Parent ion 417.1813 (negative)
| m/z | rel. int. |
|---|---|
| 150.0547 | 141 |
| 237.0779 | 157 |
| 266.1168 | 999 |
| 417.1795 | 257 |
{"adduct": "[M-H]-", "candidate_formulas": "C25H26N2O4 (-1.6 ppm), C18H31F4O4P (-2.5 ppm), C16H25F3N8S (+2.6 ppm), C19H32Cl2N4O2 (-4.0 ppm); 64 CHNOPSFCl formulas within 5 ppm", "formula": "C25H26N2O4", "smiles": "CCOc1ccc(NC(=O)C(Cc2ccccc2)NC(=O)c2ccc(OC)cc2)cc1", "instrument": "Orbitrap ID-X", "collision_energy": "20% (normalized)"}
